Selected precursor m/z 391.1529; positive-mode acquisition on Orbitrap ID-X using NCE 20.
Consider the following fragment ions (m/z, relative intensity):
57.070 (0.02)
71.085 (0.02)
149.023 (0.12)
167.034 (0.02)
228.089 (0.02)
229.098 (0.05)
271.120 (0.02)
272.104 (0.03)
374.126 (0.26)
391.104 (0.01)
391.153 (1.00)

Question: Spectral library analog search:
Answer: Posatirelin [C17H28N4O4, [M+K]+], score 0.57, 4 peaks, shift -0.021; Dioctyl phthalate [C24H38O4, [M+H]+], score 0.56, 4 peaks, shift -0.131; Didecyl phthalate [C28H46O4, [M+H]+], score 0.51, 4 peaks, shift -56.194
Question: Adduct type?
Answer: [M+H]+
Question: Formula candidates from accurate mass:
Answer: C17H24F6OS (+1.1 ppm), C22H24F2O2S (-2.3 ppm), C17H27FN2O3S2 (+2.3 ppm), C17H27O8P (+3.3 ppm), C20H18N6O3 (+4.1 ppm); 69 CHNOPSFCl formulas within 5 ppm
Question: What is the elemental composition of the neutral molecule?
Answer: C20H18N6O3
Question: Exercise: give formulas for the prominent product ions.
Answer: 374.126 C20H16N5O3+
Question: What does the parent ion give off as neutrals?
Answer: H3N (ammonia) to 374.126
Question: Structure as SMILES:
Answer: COc1ccc(-c2cc3nccn3c(Nc3ncccc3C(N)=O)n2)cc1OC
Question: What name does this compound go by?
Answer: BAY 61-3606
